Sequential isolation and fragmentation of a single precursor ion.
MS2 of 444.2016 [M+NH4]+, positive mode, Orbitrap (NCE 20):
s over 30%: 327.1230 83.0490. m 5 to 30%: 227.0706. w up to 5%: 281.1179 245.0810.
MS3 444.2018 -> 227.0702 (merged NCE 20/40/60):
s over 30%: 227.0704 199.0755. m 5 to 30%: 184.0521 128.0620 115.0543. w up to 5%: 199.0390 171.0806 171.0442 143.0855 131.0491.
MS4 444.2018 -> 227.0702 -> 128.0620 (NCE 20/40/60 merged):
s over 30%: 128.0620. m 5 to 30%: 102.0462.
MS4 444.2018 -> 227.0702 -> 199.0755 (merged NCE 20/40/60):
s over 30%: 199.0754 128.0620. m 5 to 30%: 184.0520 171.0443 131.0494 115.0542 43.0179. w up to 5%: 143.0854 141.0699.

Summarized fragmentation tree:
C24H30NO7+ -(C10H19NO4)-> C14H11O3+ -(C4H3O3)-> C10H8+
C24H30NO7+ -(C10H19NO4)-> C14H11O3+ -(CO)-> C13H11O2+
{"formula": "C24H26O7", "class": "Pyranocoumarins", "name": "[8,8-dimethyl-9-(3-methylbut-2-enoyloxy)-2-oxo-9,10-dihydropyrano[2,3-f]chromen-10-yl] 3-methylbut-2-enoate", "smiles": "CC(C)=CC(=O)OC1c2c(ccc3ccc(=O)oc23)OC(C)(C)C1OC(=O)C=C(C)C"}
